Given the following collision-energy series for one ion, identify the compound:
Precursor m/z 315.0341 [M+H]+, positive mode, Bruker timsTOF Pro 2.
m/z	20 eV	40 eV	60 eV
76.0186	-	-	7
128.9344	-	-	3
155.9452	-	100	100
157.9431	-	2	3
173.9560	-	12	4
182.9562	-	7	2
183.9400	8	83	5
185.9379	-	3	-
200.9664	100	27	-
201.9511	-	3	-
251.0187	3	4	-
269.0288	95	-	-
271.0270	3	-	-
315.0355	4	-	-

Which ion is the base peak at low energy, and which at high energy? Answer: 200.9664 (C6H6BrN2O+) and 155.9452 (C5H3BrN+), respectively.
Which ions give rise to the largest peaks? 269.0288 C11H14BrN2O+; 200.9664 C6H6BrN2O+; 183.9400 C6H3BrNO+; 155.9452 C5H3BrN+
Assigned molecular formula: C12H15BrN2O3
Assigned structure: CCC(C)C(NC(=O)c1ccc(Br)cn1)C(=O)O
Compound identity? (2S,3S)-2-[(5-bromopyridin-2-yl)formamido]-3-methylpentanoic acid
